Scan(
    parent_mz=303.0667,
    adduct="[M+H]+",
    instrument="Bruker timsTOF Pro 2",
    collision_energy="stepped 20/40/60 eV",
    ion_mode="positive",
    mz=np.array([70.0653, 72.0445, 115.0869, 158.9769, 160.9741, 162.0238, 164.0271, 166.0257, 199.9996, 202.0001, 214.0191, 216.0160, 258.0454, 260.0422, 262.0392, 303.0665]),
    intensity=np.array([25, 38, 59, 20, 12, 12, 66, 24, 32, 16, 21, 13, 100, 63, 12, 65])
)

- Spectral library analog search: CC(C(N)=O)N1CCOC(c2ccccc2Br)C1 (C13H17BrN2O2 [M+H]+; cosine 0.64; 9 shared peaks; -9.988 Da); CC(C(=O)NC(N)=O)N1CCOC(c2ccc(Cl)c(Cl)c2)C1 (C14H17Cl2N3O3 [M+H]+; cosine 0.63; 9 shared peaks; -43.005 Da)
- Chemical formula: C13H16Cl2N2O2
- Rings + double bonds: 6
- Inferred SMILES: N1(C(C)C(N)=O)CCOC(c2ccc(Cl)c(Cl)c2)C1
